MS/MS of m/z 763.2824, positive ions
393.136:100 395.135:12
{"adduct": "[2M+Na]+", "neutral_mass": "370.1463", "formula": "C19H22N4O2S", "rdbe": "11", "instrument": "Bruker timsTOF Pro 2", "collision_energy": "40 eV", "ccs": "279.8"}
